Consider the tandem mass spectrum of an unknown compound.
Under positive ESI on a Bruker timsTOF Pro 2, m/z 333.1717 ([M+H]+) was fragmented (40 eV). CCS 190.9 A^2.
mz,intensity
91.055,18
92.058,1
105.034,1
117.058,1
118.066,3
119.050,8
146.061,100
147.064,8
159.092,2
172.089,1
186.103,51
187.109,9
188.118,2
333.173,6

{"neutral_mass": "332.1637", "formula": "C20H20N4O", "rdbe": "13", "groups": "methoxy; aniline nitrogen; nitrile; benzene ring; pyrazole", "smiles": "COc1ccc(CNc2cc(-c3ccccc3C)nn2C)cc1C#N"}
